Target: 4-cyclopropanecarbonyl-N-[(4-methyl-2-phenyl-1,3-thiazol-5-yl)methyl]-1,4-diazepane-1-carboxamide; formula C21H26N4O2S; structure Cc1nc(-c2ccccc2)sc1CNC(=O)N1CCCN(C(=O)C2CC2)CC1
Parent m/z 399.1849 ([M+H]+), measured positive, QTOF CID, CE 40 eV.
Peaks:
231.060	9	C12H11N2OS+
188.054	100	C11H10NS+
176.054	8	C10H10NS+
127.087	4	C6H11N2O+
85.011	3
Ion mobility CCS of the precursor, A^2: 189.4
